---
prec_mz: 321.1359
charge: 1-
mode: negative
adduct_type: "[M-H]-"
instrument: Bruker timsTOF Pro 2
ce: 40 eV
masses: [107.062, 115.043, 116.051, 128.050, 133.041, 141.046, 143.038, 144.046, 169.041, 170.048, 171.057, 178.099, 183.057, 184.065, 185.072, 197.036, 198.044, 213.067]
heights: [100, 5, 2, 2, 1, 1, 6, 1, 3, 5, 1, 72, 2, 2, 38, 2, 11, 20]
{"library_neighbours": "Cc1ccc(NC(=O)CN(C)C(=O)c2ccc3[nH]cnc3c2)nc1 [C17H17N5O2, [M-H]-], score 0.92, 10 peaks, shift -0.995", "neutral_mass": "322.1430", "formula": "C18H18N4O2", "precursor_ion": "C18H17N4O2-", "fragments": "213.067 C12H9N2O2-; 198.044 C11H6N2O2-; 185.072 C11H9N2O-; 178.099 C9H12N3O-; 107.062 C6H7N2-", "smiles": "Cc1cccc(NC(=O)CN(C)C(=O)c2ccc3cc[nH]c3c2)n1"}
